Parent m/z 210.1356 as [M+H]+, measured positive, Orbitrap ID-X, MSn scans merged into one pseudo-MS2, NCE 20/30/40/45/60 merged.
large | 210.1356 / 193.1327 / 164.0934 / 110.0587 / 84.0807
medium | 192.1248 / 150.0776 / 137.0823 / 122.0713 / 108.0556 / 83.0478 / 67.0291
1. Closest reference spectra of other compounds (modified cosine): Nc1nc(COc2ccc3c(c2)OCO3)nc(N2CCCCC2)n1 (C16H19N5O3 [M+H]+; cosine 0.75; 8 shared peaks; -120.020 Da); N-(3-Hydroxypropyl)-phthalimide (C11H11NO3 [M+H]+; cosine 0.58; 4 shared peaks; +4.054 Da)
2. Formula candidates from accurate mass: C6H16FN5O2 (-2.3 ppm), C9H15N5O (+3.2 ppm), C7H20N3O2P (-4.7 ppm)
3. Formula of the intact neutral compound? C9H15N5O
4. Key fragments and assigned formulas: 193.1327 C9H15N5+; 164.0934 C7H10N5+; 84.0807 C5H10N+
5. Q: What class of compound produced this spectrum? Organic nitrogen compounds > Organonitrogen compounds > Amines
6. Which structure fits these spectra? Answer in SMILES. C1CCN(c2cc(N)n(O)c(=N)n2)CC1
7. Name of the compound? minoxidil
